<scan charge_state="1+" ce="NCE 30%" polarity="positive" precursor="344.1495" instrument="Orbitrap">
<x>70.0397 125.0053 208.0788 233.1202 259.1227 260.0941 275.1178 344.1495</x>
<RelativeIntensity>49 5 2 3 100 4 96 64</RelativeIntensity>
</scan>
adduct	[M+H]+
formula	C20H17N5O
fragments	275.1178 C18H15N2O+; 259.1227 C18H15N2+; 233.1202 C17H15N+; 70.0397 C2H4N3+
rdbe	15
smiles	CCc1ccc(-c2cc(C(=O)Nn3cnnc3)c3ccccc3n2)cc1
